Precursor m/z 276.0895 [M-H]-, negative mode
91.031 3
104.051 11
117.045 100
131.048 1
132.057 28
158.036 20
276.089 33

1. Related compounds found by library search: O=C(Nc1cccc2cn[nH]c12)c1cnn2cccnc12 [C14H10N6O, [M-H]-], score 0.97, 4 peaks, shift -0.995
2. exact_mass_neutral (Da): 277.0964
3. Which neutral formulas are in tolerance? C15H11N5O (+1.5 ppm), C8H17F2NO7 (-1.9 ppm), C7H12F5N5O (+2.1 ppm), C13H16N3O2P (-4.5 ppm), C10H17FN3O3P (-8.6 ppm); 23 CHNOPSFCl formulas within 10 ppm
4. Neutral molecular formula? C15H11N5O
5. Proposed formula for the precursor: C15H10N5O-
6. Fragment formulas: 158.036 C8H4N3O-, 132.057 C7H6N3-, 117.045 C7H5N2-
7. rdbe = 13
8. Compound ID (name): N-(2H-indazol-6-yl)pyrazolo[1,5-a]pyridine-3-carboxamide
9. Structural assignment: O=C(Nc1ccc2c[nH]nc2c1)c1cnn2ccccc12
10. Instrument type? Bruker timsTOF Pro 2
11. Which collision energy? 20/40/60 eV combined
12. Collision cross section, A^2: 165.3
